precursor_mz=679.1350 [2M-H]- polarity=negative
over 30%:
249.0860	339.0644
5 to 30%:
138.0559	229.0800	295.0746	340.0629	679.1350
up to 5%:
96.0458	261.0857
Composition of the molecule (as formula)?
C12H15F3N2O4S
Tentative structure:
O=C(NC1(C(=O)O)CCSC1)C1CC(=O)N(CC(F)(F)F)C1
Any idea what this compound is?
3-[5-oxo-1-(2,2,2-trifluoroethyl)pyrrolidine-3-amido]thiolane-3-carboxylic acid
Which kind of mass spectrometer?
Bruker timsTOF Pro 2
Energy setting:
stepped 20/40/60 eV
Collision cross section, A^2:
243.1
